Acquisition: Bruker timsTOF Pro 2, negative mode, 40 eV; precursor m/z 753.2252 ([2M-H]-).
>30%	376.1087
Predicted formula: C16H19N5O4S
MS2 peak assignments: 376.1087 C16H18N5O4S-
